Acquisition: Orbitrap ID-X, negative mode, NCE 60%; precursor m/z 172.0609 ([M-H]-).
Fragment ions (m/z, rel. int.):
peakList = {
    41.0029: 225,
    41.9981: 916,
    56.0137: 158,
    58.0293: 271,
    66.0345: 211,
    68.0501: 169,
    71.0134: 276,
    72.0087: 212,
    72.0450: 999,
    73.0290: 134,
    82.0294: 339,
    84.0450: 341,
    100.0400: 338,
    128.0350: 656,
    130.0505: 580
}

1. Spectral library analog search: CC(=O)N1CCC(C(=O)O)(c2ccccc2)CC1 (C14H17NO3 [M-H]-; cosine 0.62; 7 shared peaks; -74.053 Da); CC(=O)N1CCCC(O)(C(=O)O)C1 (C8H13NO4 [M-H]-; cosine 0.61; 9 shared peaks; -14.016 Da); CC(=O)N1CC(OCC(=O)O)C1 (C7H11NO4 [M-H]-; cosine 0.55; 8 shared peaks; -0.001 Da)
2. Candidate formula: C7H11NO4
3. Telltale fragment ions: 41.9981 = cyanate
4. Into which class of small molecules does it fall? Organic acids and derivatives > Carboxylic acids and derivatives > Amino acids, peptides, and analogues
5. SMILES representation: C(C)(=O)N1CC(O)CC1C(=O)O
